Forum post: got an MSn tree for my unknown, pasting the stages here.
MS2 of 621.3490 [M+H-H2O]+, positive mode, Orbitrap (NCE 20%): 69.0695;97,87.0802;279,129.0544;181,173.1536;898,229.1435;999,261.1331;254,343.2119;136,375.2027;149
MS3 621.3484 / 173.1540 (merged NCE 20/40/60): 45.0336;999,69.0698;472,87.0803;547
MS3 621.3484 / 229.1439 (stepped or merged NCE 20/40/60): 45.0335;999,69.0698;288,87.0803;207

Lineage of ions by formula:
C30H53O13+, minus C20H32O11 gives C10H21O2+
C30H53O13+, minus C18H32O9 gives C12H21O4+
1. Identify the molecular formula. C30H54O14
2. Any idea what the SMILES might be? CCC(C)C(O)C(=O)OC(C(=O)OC(C(=O)OC(C(=O)OCC(O)C(O)C(O)C(O)CO)C(C)CC)C(C)CC)C(C)CC
